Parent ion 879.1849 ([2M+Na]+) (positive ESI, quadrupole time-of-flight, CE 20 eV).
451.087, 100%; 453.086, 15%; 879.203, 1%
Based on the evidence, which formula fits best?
C20H20N4O3S2
Which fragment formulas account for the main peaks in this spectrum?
451.087 C20H20N4NaO3S2+
